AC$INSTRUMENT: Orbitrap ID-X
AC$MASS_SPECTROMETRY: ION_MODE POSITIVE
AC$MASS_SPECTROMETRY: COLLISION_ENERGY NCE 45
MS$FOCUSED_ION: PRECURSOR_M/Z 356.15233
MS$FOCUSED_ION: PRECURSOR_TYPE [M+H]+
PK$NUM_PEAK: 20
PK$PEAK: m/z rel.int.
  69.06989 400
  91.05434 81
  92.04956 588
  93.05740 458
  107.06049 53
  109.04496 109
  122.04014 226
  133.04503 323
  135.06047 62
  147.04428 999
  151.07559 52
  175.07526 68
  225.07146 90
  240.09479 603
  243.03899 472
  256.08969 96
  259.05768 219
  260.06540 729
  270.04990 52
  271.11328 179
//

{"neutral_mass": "355.1445", "formula": "C18H18FN5O2", "fragments": "147.04428 C9H7O2+, 133.04503 C9H6F+, 122.04014 C7H5FN+"}
